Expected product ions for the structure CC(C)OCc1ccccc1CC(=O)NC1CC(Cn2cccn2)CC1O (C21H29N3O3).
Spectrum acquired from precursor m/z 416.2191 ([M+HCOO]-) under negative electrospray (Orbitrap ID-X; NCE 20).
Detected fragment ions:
```
productMz: 41.9981; RelativeIntensity: 0.03; id: CNO-
productMz: 44.9977; RelativeIntensity: 1.00
productMz: 206.0927; RelativeIntensity: 0.11; id: C10H12N3O2-
productMz: 370.2130; RelativeIntensity: 0.51; id: C21H28N3O3-
```
